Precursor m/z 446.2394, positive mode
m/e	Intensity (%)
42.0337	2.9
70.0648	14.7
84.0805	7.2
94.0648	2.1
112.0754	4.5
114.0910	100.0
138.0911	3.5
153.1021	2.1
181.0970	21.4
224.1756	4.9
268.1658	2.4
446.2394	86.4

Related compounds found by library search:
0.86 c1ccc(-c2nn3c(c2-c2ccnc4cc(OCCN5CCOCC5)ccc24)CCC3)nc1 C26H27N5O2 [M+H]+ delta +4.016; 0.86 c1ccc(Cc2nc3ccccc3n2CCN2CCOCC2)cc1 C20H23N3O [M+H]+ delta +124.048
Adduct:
[M+H]+
Calculate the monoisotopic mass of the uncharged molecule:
445.2325
Formula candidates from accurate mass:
C22H31N5O5 (-0.9 ppm), C22H34ClF2N3O2 (+3.1 ppm), C18H38F2N3O3PS (-4.1 ppm), C19H38ClF2N3O2S (-4.5 ppm); 50 CHNOPSFCl formulas within 5 ppm
Formula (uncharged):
C22H31N5O5
Predicted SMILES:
COc1ccc(-c2noc(N3CCC(C(=O)NCCN4CCOCC4)CC3)n2)cc1OC
What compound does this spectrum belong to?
1-[3-(3,4-DIMETHOXYPHENYL)-1,2,4-OXADIAZOL-5-YL]-N-[2-(MORPHOLIN-4-YL)ETHYL]PIPERIDINE-4-CARBOXAMIDE
Which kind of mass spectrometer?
Orbitrap ID-X
CE:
merged NCE 15/20/30/60
